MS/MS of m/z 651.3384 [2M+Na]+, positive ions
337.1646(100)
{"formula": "C17H22N4O2", "instrument": "Bruker timsTOF Pro 2", "collision_energy": "20 eV", "ccs": "241.2"}
